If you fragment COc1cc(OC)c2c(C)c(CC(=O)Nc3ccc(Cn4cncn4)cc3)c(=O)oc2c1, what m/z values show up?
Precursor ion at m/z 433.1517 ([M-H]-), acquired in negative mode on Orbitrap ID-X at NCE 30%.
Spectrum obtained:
s [>30%] at m/z 68.0248 [C2H2N3-],218.0574,233.0808 [C13H13O4-].
